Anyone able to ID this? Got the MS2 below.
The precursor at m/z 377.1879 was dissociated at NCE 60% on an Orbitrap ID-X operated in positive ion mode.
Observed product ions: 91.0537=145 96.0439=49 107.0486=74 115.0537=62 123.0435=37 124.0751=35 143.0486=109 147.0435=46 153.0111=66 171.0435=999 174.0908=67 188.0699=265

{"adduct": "[M+H]+", "formula": "C20H28N2O3S", "smiles": "CCCCCOC(=O)C1=C(C)NC(=S)NC1c1ccccc1OCCC"}
